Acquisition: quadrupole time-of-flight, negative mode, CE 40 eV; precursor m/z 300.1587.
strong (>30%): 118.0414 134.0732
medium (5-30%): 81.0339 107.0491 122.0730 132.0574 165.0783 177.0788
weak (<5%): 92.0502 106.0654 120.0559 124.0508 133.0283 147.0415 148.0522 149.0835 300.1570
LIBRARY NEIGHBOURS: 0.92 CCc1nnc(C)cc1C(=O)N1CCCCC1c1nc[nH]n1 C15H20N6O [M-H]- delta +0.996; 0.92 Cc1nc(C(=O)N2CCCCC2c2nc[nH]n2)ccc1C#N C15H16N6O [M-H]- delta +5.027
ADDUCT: [M-H]-
FORMULA: C14H19N7O
GROUPS: amide; piperidine; pyrimidine
SMILES: CNc1nc(C)cc(C(=O)N2CCCCC2c2nc[nH]n2)n1
